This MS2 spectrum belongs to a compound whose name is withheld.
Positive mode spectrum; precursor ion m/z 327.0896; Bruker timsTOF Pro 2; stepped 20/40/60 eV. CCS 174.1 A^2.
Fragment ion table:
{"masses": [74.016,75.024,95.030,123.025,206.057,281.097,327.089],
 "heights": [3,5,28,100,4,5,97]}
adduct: [M+H]+
neutral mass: 326.0815
precursor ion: C16H12FN4O3+
fragments: 281.097 C16H12FN3O+, 123.025 C7H4FO+, 95.030 C6H4F+
neutral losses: NO2 (a nitro radical) to 281.097
formula: C16H11FN4O3
rdbe: 13
groups: amide; nitro; benzene ring; pyrazole; aryl fluoride
smiles: O=C(Nc1ccnn1-c1ccc([N+](=O)[O-])cc1)c1ccccc1F
